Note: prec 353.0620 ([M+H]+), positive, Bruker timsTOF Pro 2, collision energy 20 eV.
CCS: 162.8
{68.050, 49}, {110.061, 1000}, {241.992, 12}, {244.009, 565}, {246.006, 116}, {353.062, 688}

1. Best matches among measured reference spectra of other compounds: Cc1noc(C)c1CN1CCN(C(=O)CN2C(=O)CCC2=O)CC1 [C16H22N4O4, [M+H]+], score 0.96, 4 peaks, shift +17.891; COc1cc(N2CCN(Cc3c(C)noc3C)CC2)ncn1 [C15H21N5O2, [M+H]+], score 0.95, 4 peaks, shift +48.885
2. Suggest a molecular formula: C14H17BrN4O2
3. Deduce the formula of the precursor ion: C14H18BrN4O2+
4. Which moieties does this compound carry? pyrrolidine, pyrimidine, aryl bromide
5. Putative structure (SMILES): Cc1onc(C)c1COC1CCN(c2ncncc2Br)C1
